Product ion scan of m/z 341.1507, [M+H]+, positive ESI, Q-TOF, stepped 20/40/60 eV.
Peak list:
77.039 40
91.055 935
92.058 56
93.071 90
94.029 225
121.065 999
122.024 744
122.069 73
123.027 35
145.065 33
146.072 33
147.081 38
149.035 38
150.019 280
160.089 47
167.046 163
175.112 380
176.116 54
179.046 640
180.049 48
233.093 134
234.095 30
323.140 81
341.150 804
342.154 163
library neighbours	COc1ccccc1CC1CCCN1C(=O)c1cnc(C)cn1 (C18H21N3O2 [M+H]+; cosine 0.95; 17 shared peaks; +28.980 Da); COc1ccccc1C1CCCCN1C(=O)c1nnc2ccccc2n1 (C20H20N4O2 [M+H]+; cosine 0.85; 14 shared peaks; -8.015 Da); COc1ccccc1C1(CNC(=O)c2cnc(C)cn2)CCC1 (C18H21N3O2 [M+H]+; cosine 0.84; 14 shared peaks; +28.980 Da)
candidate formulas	C19H20N2O4 (+3.3 ppm), C9H18F2N8O4 (+4.5 ppm), C9H24N8O2S2 (-8.6 ppm); 61 CHNOPSFCl formulas within 10 ppm
formula	C19H20N2O4
fragments	179.046 C8H7N2O3+; 175.112 C12H15O+; 122.024 C6H4NO2+; 121.065 C8H9O+; 91.055 C7H7+
diagnostic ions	91.055 = benzyl/tropylium
smiles	COc1ccccc1CC1CCCN1C(=O)c1cccc(C(=O)O)n1
